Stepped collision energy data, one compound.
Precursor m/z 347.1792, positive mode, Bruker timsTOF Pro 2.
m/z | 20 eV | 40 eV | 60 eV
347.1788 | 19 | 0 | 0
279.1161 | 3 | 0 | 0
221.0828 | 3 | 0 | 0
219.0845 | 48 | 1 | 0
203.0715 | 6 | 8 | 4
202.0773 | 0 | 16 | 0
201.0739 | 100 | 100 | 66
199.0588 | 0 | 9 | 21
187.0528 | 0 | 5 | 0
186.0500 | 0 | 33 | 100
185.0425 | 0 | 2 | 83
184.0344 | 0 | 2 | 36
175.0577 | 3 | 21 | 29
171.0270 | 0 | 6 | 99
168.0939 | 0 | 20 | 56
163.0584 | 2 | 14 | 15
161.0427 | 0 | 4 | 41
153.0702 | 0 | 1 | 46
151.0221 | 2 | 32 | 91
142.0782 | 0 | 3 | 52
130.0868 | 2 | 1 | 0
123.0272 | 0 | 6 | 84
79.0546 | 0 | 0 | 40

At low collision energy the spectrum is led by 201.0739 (C13H13S+); at high energy, 186.0500 (C12H10S+) takes over.
ADDUCT	[M+H]+
FORMULA	C19H26N2O2S
SMILES	Cc1ccc(SC2CCCC2)c(C(=O)NC2CCC(=O)N(C)C2)c1
